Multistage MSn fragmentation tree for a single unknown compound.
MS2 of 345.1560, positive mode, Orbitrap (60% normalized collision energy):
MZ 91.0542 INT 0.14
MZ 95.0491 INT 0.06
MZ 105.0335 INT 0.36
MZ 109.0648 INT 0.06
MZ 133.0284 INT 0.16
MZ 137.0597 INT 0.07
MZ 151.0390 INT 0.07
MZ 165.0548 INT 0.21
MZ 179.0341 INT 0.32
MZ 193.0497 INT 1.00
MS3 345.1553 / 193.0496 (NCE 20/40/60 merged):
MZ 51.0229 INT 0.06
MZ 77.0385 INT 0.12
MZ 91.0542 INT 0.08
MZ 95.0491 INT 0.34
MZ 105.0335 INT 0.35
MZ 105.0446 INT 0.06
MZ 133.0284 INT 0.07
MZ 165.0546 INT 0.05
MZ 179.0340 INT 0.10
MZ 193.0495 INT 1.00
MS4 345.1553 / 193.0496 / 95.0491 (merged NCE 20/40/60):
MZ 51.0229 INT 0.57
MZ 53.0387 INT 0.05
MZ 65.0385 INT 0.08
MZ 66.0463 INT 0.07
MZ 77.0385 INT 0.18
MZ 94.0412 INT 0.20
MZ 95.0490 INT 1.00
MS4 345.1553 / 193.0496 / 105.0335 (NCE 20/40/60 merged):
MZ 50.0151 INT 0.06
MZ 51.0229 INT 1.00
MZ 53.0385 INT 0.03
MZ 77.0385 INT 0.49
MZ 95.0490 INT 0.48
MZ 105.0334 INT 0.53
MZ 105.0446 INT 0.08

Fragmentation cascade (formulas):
C17H21N4O4+, minus C7H12N4 gives C10H9O4+, minus C3H4O3 gives C7H5O+
adduct: [M+H]+
formula: C17H20N4O4
smiles: COc1cc(C)c(C(=O)N2CCCC2c2nncn2C)cc1C(=O)O
